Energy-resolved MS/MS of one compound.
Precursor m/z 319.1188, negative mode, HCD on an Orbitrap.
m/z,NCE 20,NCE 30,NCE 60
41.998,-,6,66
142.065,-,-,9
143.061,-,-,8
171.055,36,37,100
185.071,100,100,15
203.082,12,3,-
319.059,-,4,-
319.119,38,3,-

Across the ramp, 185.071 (C11H9N2O-) is the base peak at the low end and 171.055 (C10H7N2O-) at the high end.
1. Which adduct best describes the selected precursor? [M-H]-
2. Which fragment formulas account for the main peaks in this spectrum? 185.071 C11H9N2O-, 171.055 C10H7N2O-, 41.998 CNO-
3. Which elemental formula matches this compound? C18H16N4O2
4. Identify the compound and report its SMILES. Cc1cccnc1NC(=O)Cn1cnc(-c2ccccc2)cc1=O
